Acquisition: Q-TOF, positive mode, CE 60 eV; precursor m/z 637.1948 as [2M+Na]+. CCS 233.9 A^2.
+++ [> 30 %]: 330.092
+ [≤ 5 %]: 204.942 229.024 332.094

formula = C16H15F2NO3
precursor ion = C32H30F4N2NaO6+
